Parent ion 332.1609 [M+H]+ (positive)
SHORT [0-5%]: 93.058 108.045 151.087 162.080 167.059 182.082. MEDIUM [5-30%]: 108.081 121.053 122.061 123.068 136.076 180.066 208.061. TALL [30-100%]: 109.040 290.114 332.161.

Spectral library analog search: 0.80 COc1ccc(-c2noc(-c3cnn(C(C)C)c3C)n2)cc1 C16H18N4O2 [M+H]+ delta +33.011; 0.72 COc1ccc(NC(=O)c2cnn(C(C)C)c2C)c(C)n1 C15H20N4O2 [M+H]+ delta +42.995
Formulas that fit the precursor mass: C17H21N3O4 (+1.3 ppm), C12H21F4N3O3 (+5.2 ppm), C12H19F2N7O2 (-9.7 ppm); 44 CHNOPSFCl formulas within 10 ppm
Give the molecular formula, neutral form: C17H21N3O4
Formula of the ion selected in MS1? C17H22N3O4+
For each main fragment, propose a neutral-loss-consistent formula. 290.114 C14H16N3O4+; 180.066 C9H10NO3+; 109.040 C5H5N2O+
Moieties: carboxylic acid; amide; benzene ring; pyrazole
Compound: 2-{4-[N-methyl-3-methyl-1-(propan-2-yl)-1H-pyrazole-4-amido]phenoxy}acetic acid
Which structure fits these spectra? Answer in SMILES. Cc1nn(C(C)C)cc1C(=O)N(C)c1ccc(OCC(=O)O)cc1
MS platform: Bruker timsTOF Pro 2
Collision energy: 20/40/60 eV combined
CCS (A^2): 176.9
